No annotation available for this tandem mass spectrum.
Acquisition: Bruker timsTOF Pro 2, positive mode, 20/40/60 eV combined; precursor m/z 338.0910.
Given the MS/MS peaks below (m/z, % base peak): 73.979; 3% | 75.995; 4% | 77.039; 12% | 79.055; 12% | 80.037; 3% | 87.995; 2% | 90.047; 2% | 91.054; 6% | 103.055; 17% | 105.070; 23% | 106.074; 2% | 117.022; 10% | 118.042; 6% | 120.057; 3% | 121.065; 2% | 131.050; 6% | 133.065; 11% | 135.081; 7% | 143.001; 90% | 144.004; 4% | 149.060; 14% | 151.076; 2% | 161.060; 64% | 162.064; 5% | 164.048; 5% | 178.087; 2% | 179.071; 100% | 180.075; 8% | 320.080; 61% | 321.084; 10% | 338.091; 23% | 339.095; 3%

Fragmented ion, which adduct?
[M+H]+
State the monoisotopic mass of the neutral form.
337.0829
Best-matching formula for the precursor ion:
C15H17ClN3O4+
Major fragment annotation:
320.080 C15H15ClN3O3+; 179.071 C10H11O3+; 161.060 C10H9O2+; 143.001 C5H4ClN2O+; 105.070 C8H9+
Note: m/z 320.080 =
C15H15ClN3O3+
Neutral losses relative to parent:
H2O (water) to 320.080
What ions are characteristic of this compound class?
77.039 = phenyl
Neutral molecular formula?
C15H16ClN3O4
DBE:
9
Identify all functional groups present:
carboxylic acid; amide; methoxy; benzene ring; pyrazole; aryl chloride
Structure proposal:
COc1cc(C(=O)O)ccc1CCNC(=O)c1c(Cl)cnn1C
